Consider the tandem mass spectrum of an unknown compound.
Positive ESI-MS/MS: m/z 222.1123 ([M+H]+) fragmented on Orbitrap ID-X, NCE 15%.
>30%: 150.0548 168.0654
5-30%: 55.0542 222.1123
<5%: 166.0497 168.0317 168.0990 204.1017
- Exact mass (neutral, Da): 221.1052
- Identify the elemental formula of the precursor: C12H16NO3+
- What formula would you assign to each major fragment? 168.0654 C8H10NO3+, 150.0548 C8H8NO2+, 55.0542 C4H7+
- Give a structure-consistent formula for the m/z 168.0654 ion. C8H10NO3+
- What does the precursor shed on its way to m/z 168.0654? C4H6
- Molecular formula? C12H15NO3
- How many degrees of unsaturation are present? 6
- Annotated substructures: carboxylic acid, pyridine
- Which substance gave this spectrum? 2-cyclobutoxy-4,6-dimethylpyridine-3-carboxylic acid
- Compound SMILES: n1c(C)cc(C)c(C(=O)O)c1OC1CCC1
